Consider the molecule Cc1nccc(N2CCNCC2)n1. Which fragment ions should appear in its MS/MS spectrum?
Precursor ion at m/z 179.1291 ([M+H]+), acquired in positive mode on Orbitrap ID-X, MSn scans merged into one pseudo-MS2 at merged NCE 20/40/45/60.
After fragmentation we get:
mass_to_charge = np.array([42.034, 44.050, 52.018, 54.034, 68.049, 69.045, 70.065, 93.045, 94.052, 95.060, 109.076, 110.071, 122.071, 136.087, 179.129])
ab = np.array([8, 4, 4, 4, 8, 11, 6, 12, 5, 18, 23, 4, 8, 57, 100])
annotation = ["C2H4N+", "C2H6N+", "C3H2N+", "C3H4N+", "C4H6N+", "C3H5N2+", "C4H8N+", "C5H5N2+", "C5H6N2+", "C5H7N2+", "", "C5H8N3+", "C6H8N3+", "C7H10N3+", "C9H15N4+"]
